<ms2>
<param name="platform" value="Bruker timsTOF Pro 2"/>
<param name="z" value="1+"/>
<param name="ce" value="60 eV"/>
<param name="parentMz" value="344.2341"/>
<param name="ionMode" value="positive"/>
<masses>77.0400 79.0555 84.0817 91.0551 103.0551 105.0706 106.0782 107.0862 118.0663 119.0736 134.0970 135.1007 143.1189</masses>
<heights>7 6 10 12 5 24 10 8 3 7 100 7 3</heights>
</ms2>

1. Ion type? [M+H]+
2. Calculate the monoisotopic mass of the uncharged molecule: 343.2260
3. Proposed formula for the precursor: C20H30N3O2+
4. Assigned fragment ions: 134.0970 C9H12N+, 106.0782 C8H10+, 105.0706 C8H9+, 91.0551 C7H7+, 84.0817 C5H10N+
5. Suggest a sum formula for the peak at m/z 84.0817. C5H10N+
6. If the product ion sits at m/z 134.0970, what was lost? C11H18N2O2
7. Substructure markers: 84.0817 = tetrahydropyridinium (piperidine type), 77.0400 = phenyl
8. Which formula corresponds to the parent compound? C20H29N3O2
9. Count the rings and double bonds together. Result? 8
10. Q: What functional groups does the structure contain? amide, aniline nitrogen, benzene ring, piperidine
11. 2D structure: Cc1cc(C)cc(NCCC(=O)NC2CCN(C(=O)C3CC3)CC2)c1
